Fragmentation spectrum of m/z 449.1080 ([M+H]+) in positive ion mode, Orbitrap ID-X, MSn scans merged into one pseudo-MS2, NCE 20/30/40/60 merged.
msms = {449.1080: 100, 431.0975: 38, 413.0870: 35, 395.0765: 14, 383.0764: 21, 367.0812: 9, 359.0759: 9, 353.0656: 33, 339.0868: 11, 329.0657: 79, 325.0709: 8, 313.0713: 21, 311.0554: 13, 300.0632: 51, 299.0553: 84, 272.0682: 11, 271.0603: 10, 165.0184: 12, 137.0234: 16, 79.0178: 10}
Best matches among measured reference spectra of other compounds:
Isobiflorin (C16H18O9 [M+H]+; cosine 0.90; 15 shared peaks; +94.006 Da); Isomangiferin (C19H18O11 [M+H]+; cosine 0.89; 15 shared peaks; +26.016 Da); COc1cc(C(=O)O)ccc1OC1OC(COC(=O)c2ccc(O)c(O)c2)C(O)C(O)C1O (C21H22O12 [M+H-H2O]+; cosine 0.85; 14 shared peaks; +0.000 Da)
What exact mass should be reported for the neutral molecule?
448.1006
Which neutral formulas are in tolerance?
C21H20O11 (+0.4 ppm), C13H15F3N10O3S (+1.3 ppm), C11H22Cl2F4N6O4 (-1.9 ppm), C10H22ClF5N8S2 (-2.3 ppm), C17H20Cl2F2N6O2 (+3.2 ppm); 173 CHNOPSFCl formulas within 5 ppm
Formula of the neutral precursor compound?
C21H20O11
Key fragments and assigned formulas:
329.0657 C17H13O7+, 300.0632 C16H12O6+, 299.0553 C16H11O6+
Compound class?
Phenylpropanoids and polyketides > Flavonoids > Flavonoid glycosides
Putative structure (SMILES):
O=c1cc(-c2ccc(O)c(O)c2)oc2c(C3OC(CO)C(O)C(O)C3O)c(O)cc(O)c12
Best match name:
Orientin
Reported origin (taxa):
Passiflora incarnata, Vitex polygama, Trollius chinensis, Retama sphaerocarpa and others
